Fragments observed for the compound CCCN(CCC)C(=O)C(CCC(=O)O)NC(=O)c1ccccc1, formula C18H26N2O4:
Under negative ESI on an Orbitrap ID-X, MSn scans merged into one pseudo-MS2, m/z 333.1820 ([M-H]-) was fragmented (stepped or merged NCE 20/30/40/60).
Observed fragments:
strong (>30%): 41.9983 [CNO-] 116.0503 [C8H6N-] 160.0399 [C9H6NO2-] 188.0710 [C11H10NO2-] 261.1598 [C15H21N2O2-]
medium (5-30%): 115.0426 [C8H5N-] 120.0451 [C7H6NO-] 121.0290 144.0815 [C10H10N-] 232.0605 [C12H10NO4-] 333.1807 [C18H25N2O4-]
weak (<5%): 54.0347 [C3H4N-] 71.0133 [C3H3O2-] 131.0374 [C8H5NO-] 132.0452 [C8H6NO-] 160.0763 [C10H10NO-] 170.0606 [C11H8NO-] 219.1132 [C12H15N2O2-]
